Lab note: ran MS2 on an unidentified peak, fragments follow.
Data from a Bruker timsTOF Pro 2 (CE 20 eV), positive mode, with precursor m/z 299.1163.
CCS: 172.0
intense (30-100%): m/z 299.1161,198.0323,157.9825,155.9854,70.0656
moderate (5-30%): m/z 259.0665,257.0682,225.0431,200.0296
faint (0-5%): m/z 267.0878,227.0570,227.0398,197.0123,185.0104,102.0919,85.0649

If [M+H]+ is correct, the neutral compound is 299.1163 - 1.0073 = 298.1090 Da.
Within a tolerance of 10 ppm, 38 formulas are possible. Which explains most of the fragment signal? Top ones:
C14H19ClN2O3 +2.0 ppm, 79%
C13H19N2O4P +2.6 ppm, 79%
C9H20Cl2N6O +4.9 ppm, 79%
C10H17F3N4OS +5.1 ppm, 79%
C14H19ClN2O3 or C13H19N2O4P? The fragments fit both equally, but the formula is C14H19ClN2O3 (+2.0 ppm, RDBE 6).
Annotated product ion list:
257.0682 C11H14ClN2O3+, loss of propene (C3H6)
225.0431 C10H10ClN2O2+, loss of C4H10O
198.0323 C9H9ClNO2+, loss of C5H11NO
155.9854 C6H3ClNO2+, loss of C8H17NO
70.0656 C4H8N+, loss of C10H12ClNO3
Q: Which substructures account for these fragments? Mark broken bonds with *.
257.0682 *Oc1ncc(C(=O)N2CCC2COC)cc1Cl
198.0323 *C(=O)c1cnc(OC(C)C)c(Cl)c1
155.9854 *Oc1ncc(C(*)=O)cc1Cl
70.0656 *CC1CCN1*
Assigned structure COCC1CCN1C(=O)c1cnc(OC(C)C)c(Cl)c1; molecular formula C14H19ClN2O3.
